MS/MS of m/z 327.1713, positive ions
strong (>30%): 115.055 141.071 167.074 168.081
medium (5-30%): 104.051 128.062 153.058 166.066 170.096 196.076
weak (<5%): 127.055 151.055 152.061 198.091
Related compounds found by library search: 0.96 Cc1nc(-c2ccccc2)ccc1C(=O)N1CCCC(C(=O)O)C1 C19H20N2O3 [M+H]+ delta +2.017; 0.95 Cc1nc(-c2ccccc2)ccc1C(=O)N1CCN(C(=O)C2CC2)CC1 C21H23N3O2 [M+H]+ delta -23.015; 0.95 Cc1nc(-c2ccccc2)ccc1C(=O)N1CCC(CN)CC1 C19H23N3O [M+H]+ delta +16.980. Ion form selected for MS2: [M+H]+. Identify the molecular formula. C19H22N2O3. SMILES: C(=O)(c1ccc(-c2ccccc2)nc1C)N1CC(OC)CC1CO. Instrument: Bruker timsTOF Pro 2. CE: 60 eV. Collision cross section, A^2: 181.2.
